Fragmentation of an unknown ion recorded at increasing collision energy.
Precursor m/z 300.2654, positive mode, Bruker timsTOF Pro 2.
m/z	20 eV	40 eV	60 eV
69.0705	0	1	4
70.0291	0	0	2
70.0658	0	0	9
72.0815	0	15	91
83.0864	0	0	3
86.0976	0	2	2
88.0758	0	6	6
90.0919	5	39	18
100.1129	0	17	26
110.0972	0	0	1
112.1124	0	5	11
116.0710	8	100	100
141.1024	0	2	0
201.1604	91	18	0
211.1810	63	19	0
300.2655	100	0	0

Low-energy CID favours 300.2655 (C16H34N3O2+), whereas high-energy CID favours 116.0710 (C5H10NO2+).
Adduct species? [M+H]+
Assign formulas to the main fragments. 211.1810 C12H23N2O+, 201.1604 C10H21N2O2+, 116.0710 C5H10NO2+, 112.1124 C7H14N+, 100.1129 C6H14N+, 90.0919 C4H12NO+, 72.0815 C4H10N+
What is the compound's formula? C16H33N3O2
Give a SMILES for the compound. CC(C)C(CNC(=O)N(C)C(C)CO)N1CCCCCC1
